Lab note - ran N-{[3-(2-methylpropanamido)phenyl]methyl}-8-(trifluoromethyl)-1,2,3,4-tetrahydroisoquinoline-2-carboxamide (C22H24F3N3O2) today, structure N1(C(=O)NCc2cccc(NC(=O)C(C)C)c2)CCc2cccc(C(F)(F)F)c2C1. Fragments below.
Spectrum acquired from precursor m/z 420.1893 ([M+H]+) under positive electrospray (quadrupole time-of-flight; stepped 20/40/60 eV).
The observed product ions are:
S (above 30% of base peak): 202.0844 [C10H11F3N+]
M (5-30%): 165.0514 [C10H7F2+], 176.1073 [C11H14NO+], 182.0781 [C10H10F2N+], 377.1840, 420.1898 [C22H25F3N3O2+]
W (below 5%): 106.0658, 228.0637 [C11H9F3NO+]
